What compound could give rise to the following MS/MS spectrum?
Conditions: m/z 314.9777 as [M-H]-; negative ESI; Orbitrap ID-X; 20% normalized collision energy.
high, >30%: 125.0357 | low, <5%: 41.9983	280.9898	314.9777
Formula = C12H10Cl2N2O2S
Smiles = O=c1cc(CSCc2ccc(Cl)cc2Cl)[nH]c(=O)[nH]1
Name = 6-{[(2,4-dichlorobenzyl)sulfanyl]methyl}-2,4(1H,3H)-pyrimidinedione
